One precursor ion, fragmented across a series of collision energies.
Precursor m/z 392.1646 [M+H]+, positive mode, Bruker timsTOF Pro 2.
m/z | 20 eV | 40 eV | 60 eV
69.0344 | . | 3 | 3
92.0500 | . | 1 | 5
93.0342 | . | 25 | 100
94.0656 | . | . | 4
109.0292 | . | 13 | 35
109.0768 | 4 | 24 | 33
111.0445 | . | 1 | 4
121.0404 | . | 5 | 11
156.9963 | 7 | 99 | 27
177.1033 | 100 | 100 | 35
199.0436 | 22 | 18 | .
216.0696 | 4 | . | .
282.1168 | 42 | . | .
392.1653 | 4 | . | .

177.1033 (C10H13N2O+) rules the low-energy spectrum, and 93.0342 (C6H5O+) rules the high-energy one.
Assigned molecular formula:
C19H25N3O4S
Structure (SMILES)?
CC(C)Oc1ccc(S(=O)(=O)NC2(c3noc(C4CC4)n3)CCCC2)cc1
